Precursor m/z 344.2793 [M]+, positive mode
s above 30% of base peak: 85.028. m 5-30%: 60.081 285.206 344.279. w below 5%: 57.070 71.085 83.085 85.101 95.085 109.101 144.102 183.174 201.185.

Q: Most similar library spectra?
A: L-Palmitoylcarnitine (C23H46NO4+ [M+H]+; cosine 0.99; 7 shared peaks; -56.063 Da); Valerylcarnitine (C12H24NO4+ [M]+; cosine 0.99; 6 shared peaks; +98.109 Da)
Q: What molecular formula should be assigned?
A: C19H38NO4+
Q: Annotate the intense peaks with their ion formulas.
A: 285.206 C16H29O4+; 85.028 C4H5O2+; 60.081 C3H10N+
Q: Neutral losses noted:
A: C3H9N (trimethylamine) to 285.206
Q: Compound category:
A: Lipids and lipid-like molecules > Fatty Acyls > Fatty acid esters
Q: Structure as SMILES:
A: C(=O)(CCCCCCCCCCC)OC(CC(=O)O)C[N+](C)(C)C
Q: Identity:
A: Lauroylcarnitine
Q: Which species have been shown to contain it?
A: Homo sapiens
Q: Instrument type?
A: Orbitrap ID-X
Q: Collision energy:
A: NCE 30%
